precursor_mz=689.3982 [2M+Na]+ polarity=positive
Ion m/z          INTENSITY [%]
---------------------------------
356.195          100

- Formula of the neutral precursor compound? C18H27N3O3
- Top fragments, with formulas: 356.195 C18H27N3NaO3+
- Which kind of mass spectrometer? Bruker timsTOF Pro 2
- Which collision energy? 40 eV
- Collision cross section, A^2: 266.8
